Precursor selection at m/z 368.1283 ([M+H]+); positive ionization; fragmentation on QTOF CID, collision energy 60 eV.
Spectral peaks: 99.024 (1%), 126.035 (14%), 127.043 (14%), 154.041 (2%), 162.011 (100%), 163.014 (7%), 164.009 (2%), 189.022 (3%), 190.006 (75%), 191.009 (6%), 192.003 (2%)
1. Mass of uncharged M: 367.1200
2. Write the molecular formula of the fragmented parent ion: C19H19ClN5O+
3. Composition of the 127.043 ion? C9H5N+
4. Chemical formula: C19H18ClN5O
5. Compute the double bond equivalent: 13
6. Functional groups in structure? amide, aniline nitrogen, benzene ring, pyridine, piperazine, pyrimidine, aryl chloride
7. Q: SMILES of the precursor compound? Cc1nccc(N2CCN(C(=O)c3ccc(Cl)c4cccnc34)CC2)n1
